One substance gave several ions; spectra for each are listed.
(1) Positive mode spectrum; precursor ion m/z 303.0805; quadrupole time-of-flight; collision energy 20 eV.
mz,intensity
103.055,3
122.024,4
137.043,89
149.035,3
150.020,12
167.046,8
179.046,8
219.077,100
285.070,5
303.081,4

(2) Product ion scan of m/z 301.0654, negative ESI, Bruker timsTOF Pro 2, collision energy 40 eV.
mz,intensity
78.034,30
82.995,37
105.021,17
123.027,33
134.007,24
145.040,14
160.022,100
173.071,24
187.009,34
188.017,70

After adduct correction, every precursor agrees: 302.0732 from 303.0805 as [M+H]+; 302.0727 from 301.0654 as [M-H]-.
{"formula": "C15H14N2O3S", "fragments": "from the [M-H]- precursor, 160.022 C9H6NS-; 134.007 C7H4NS-; 123.027 C7H7S-; 82.995 C4H3S-; 78.034 C5H4N-", "smiles": "O=C(O)c1cccc(C(=O)N2CCCC2c2cccs2)n1"}
